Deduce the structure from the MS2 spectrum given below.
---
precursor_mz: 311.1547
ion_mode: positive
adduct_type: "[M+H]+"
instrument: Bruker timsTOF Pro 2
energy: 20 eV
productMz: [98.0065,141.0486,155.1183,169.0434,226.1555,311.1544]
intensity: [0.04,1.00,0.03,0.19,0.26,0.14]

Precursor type [M+H]+; M(neutral) = 311.1547 - 1.0073 = 310.1474 Da.
How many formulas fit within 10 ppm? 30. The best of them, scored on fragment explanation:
C11H23FN4O3S -0.2 ppm, 87%
C12H27N2O3PS -1.9 ppm, 70%
C14H22N4O2S +3.5 ppm, 100%
C9H23ClN8S +6.2 ppm, 69%
C19H22N2S -9.5 ppm, 69%
Scoring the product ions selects C14H22N4O2S (mass error +3.5 ppm, RDBE 6).
Here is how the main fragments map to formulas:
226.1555 C11H20N3O2+, loss of C3H3NS
169.0434 C7H9N2OS+, loss of C7H14N2O
141.0486 C6H9N2S+, loss of C8H14N2O2
98.0065 C4H4NS+, loss of C10H19N3O2
Rough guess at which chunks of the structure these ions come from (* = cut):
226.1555 *CN(C)CC(=O)N1CCCC(NC(C)=O)C1
169.0434 *C(=O)CN(C)Cc1nccs1
141.0486 *CN(C)Cc1nccs1
98.0065 *Cc1nccs1
The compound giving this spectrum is N-[1-(2-{methyl[(1,3-thiazol-2-yl)methyl]amino}acetyl)piperidin-3-yl]acetamide, C14H22N4O2S, SMILES C(c1nccs1)N(C)CC(=O)N1CCCC(NC(C)=O)C1.
